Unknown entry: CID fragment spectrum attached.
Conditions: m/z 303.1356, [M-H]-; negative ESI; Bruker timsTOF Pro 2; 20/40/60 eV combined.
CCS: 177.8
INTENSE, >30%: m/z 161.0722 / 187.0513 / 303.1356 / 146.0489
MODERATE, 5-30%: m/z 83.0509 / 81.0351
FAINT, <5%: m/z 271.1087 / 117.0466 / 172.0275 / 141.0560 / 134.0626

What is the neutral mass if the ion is [M-H]-? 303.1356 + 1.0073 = 304.1429 Da.
Filtering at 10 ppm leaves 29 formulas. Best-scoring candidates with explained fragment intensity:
C9H20N8O2S -0.4 ppm, 99%
C16H20N2O4 +1.9 ppm, 100%
C12H24F3O3P +4.5 ppm, 95%
C14H17FN6O -6.3 ppm, 97%
C9H17FN8O3 +6.9 ppm, 100%
Result: C16H20N2O4 (+1.9 ppm, RDBE 8). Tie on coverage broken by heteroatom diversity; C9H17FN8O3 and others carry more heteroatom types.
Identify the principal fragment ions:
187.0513 C10H7N2O2-, loss of C6H12O2
161.0722 C9H9N2O-, loss of C7H10O3
146.0489 C8H6N2O-, loss of C8H13O3
83.0509 C5H7O-, loss of C11H12N2O3
81.0351 C5H5O-, loss of C11H14N2O3
Each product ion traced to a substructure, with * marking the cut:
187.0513 *C(=O)Nc1cccc2c1CN(C)C2=O
161.0722 *Nc1cccc2c1CN(C)C2=O
146.0489 *Nc1cccc2c1CN(*)C2=O
This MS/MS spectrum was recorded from COC(=O)CCCCC(=O)Nc1cccc2c1CN(C)C2=O, which has the formula C16H20N2O4.
